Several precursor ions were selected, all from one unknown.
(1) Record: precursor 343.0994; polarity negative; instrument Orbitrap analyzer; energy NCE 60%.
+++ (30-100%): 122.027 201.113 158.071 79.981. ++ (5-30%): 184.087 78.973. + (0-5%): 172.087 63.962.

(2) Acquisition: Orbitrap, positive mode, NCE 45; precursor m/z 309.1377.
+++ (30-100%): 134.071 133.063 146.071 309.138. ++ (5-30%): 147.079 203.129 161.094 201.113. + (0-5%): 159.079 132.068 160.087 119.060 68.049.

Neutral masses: 308.1300 from 343.0994 as [M+Cl]-, 308.1304 from 309.1377 as [M+H]+.
1. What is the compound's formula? C14H20N4O2S
2. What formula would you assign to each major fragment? from the [M+Cl]- precursor, 201.113 C11H13N4-; 158.071 C9H8N3-; 122.027 C3H8NO2S-; 79.981 H2NO2S-; 78.973 HNO2S-
3. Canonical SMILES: CCCS(=O)(=O)N1CCN(c2nc3ccccc3[nH]2)CC1
